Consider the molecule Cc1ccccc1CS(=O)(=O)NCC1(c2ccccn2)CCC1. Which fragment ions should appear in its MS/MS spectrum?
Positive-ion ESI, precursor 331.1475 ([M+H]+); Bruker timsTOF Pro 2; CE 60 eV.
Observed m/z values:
STRONG [over 30%]: 105.0707 [C8H9+] | MEDIUM [5 to 30%]: 77.0398 [C6H5+], 79.0557 [C6H7+], 103.0554 [C8H7+], 106.0694 [C4H12NS+] | WEAK [up to 5%]: 117.0583 [C8H7N+]
